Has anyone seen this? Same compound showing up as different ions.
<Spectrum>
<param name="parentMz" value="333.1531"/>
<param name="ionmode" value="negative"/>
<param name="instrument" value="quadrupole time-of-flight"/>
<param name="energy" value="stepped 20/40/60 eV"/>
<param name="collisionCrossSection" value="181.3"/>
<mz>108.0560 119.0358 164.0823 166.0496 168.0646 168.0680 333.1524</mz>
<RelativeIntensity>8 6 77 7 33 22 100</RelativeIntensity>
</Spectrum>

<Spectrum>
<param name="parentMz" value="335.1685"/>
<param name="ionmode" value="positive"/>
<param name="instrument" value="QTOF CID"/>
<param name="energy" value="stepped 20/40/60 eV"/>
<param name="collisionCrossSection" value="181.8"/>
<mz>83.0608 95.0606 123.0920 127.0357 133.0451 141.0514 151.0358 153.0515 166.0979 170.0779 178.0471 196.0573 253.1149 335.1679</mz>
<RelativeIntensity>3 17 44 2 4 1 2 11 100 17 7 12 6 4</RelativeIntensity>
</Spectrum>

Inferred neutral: 334.1604 from 333.1531 as [M-H]-, 334.1612 from 335.1685 as [M+H]+
{"formula": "C17H20F2N4O", "fragments": "from the [M+H]+ precursor, 196.0573 C10H8F2NO+, 170.0779 C9H10F2N+, 166.0979 C8H12N3O+, 123.0920 C7H11N2+, 95.0606 C5H7N2+", "smiles": "Cc1cnn(CCCNC(=O)N2CCc3c(F)cc(F)cc3C2)c1", "name": "5,7-difluoro-N-[3-(4-methyl-1H-pyrazol-1-yl)propyl]-1,2,3,4-tetrahydroisoquinoline-2-carboxamide"}
